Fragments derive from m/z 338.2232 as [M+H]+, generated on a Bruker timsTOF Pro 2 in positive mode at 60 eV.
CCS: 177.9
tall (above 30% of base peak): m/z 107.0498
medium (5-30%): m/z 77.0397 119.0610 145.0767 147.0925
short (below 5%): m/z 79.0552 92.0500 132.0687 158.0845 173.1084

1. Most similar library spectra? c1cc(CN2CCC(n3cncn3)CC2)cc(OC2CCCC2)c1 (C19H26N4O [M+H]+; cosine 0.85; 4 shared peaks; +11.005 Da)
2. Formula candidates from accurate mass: C21H27N3O (+1.5 ppm), C11H28FN9S (-3.9 ppm), C20H32ClNO (-3.9 ppm), C15H29F2N3O3 (-5.3 ppm); 17 CHNOPSFCl formulas within 10 ppm
3. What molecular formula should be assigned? C21H27N3O
4. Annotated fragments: 119.0610 C7H7N2+, 107.0498 C7H7O+, 77.0397 C6H5+
5. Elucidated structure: CCn1c(C(C)NCc2ccc(OC(C)C)cc2)nc2ccccc21
6. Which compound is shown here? [1-(1-ethyl-1H-1,3-benzodiazol-2-yl)ethyl]({[4-(propan-2-yloxy)phenyl]methyl})amine
